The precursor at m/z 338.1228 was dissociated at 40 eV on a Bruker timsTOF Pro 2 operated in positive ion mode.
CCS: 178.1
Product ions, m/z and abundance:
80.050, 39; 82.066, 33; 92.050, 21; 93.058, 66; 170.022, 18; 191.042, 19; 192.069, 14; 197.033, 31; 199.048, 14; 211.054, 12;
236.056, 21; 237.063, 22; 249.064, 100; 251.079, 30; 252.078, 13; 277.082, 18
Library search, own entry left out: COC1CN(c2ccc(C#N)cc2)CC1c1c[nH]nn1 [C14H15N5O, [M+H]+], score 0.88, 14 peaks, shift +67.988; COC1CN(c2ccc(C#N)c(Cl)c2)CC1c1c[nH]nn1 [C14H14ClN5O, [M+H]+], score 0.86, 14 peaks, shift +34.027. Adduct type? [M+H]+. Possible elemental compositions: C15H14F3N5O (+1.4 ppm), C17H23NO2S2 (-4.4 ppm), C10H21ClN7O2P (-8.2 ppm); 59 CHNOPSFCl formulas within 10 ppm. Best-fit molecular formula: C15H14F3N5O. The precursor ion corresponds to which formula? C15H15F3N5O+. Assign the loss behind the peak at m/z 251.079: C2H5N3O. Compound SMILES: FC(F)(F)c1cc(N2CC(OC)C(c3c[nH]nn3)C2)ccc1C#N.
